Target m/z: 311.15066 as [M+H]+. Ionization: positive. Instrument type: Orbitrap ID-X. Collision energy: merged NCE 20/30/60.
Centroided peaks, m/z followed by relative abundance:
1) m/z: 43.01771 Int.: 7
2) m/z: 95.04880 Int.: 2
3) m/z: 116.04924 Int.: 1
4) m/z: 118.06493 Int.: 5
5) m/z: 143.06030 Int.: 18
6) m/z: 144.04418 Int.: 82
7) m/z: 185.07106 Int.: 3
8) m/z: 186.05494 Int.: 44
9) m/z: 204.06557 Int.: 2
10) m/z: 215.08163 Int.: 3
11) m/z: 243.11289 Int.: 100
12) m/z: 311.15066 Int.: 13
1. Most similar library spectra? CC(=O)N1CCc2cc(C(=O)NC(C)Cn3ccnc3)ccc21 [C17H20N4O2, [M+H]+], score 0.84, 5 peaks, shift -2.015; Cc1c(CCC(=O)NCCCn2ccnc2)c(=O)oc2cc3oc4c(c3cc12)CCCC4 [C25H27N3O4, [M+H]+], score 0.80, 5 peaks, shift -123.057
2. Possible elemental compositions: C9H20ClFN8O (+0.4 ppm), C17H18N4O2 (+1.3 ppm), C14H22ClF3N2 (+3.3 ppm), C9H22N6O4S (+3.4 ppm); 16 CHNOPSFCl formulas within 5 ppm
3. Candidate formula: C17H18N4O2
4. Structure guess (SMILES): n1oc(C)c(C(=O)NCCCn2ccnc2)c1-c1ccccc1
5. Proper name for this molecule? N-[3-(1H-imidazol-1-yl)propyl]-5-methyl-3-phenyl-1,2-oxazole-4-carboxamide
